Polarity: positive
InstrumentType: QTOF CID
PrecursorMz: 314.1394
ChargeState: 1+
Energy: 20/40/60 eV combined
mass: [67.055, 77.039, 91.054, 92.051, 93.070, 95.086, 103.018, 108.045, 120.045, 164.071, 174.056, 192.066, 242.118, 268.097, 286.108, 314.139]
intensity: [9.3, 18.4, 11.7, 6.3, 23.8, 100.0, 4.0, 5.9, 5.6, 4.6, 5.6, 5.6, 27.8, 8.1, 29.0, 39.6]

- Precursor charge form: [M+H]+
- What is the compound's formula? C18H19NO4
- Output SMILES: CCOC(=O)c1ccc(N2C(=O)C3CC=C(C)CC3C2=O)cc1
- Record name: ethyl 4-(5-methyl-1,3-dioxo-2,3,3a,4,7,7a-hexahydro-1H-isoindol-2-yl)benzoate
